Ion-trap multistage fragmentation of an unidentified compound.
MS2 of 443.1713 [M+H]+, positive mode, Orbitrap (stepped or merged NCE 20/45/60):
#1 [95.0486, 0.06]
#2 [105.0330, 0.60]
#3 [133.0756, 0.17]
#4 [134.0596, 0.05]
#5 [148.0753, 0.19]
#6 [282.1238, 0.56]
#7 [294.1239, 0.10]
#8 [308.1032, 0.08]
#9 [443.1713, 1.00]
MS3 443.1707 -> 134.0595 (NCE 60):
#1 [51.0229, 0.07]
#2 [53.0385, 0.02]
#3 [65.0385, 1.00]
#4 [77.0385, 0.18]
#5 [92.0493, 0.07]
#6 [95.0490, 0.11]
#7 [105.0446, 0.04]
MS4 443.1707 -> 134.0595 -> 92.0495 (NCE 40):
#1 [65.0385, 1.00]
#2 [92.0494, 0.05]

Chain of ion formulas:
C25H23N4O4+ -(C17H15N3O3)-> C8H8NO+ -(C2H2O)-> C6H6N+
{"formula": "C25H22N4O4", "smiles": "COc1ccc(-n2c(C)nc3ccc(NC(=O)CNC(=O)c4ccccc4)cc3c2=O)cc1"}
